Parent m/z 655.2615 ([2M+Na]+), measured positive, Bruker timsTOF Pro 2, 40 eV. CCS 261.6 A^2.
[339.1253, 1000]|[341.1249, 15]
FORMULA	C16H20N4OS
FRAGMENTS	339.1253 C16H20N4NaOS+
